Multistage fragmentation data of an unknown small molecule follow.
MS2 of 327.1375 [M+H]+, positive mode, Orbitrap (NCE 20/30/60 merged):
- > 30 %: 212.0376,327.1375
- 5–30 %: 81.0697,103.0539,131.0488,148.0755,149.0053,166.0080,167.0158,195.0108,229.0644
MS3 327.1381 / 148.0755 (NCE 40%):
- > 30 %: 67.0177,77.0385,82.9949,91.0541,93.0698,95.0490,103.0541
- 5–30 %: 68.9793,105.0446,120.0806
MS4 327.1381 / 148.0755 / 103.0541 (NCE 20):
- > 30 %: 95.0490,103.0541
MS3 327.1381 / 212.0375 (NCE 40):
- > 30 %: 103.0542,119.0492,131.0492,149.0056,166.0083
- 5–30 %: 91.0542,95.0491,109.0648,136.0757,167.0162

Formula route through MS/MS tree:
C15H23N2O4S+, minus C6H13NO3S gives C9H10NO+, minus CH3NO gives C8H7+
C15H23N2O4S+, minus C6H13NO gives C9H10NO3S+
Q: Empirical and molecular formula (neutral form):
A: C15H22N2O4S
Q: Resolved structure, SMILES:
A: Cc1cc(C(=O)NC2CCCOCC2)cc(S(N)(=O)=O)c1C
